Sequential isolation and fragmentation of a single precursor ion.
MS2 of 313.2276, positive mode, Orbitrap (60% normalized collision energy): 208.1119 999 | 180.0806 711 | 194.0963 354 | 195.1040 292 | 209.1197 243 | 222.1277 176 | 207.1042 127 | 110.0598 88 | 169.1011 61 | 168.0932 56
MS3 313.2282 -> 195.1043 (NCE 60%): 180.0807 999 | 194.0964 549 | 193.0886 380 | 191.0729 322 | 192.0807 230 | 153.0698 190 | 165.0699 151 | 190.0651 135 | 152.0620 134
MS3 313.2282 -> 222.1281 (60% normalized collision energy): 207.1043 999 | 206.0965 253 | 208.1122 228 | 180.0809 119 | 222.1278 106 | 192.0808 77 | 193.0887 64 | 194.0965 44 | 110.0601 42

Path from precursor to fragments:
C20H29N2O+ -(C6H16NO)-> C14H13N+
C20H29N2O+ -(C4H13NO)-> C16H16N+
{"adduct": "[M+H]+", "formula": "C20H28N2O", "smiles": "CCc1cccc(CC)c1C(OCCN(C)C)c1ccncc1"}
